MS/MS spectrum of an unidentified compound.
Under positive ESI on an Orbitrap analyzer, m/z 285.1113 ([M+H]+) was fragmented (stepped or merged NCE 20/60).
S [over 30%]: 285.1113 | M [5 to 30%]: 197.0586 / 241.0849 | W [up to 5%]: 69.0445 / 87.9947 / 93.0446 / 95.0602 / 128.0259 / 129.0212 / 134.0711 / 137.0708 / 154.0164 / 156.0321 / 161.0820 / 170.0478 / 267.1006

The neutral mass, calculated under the [M+H]+ assumption, is 285.1113 - 1.0073 = 284.1040 Da.
Elemental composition C12H17ClN4O2 (+0.1 ppm, RDBE 6), picked from 17 formulas within 5 ppm.
Here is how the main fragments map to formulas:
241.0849 C10H14ClN4O+, loss of C2H4O
197.0586 C8H10ClN4+, loss of C4H8O2
170.0478 C7H9ClN3+, loss of C5H9NO2
Confirmed: Clc1cc(N2CCOCC2)nc(N2CCOCC2)n1 (C12H17ClN4O2).
